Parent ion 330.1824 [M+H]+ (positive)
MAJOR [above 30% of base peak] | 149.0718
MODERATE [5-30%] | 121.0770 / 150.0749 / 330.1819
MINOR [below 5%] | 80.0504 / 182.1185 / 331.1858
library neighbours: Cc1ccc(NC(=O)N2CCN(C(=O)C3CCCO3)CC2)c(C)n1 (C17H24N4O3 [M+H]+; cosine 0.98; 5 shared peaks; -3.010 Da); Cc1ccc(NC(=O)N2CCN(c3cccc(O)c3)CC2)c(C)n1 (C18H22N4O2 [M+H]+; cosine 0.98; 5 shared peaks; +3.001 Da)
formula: C18H23N3O3
fragments: 182.1185 C10H16NO2+, 149.0718 C8H9N2O+, 121.0770 C7H9N2+
groups: urea, pyridine, morpholine, furan
smiles: CCc1ccc(C2COCCN2C(=O)Nc2ccc(C)nc2C)o1
instrument: Bruker timsTOF Pro 2
collision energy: 20/40/60 eV combined
ccs: 182.2
